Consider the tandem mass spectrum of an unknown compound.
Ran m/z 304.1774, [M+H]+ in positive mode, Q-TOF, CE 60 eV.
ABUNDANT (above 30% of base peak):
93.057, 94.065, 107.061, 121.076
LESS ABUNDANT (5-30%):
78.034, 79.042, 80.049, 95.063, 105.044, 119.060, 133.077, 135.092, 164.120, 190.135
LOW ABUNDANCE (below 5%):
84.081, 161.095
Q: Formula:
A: C15H21N5O2
Q: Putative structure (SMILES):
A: COCc1noc(C(C)N2CCN(c3ccncc3)CC2)n1
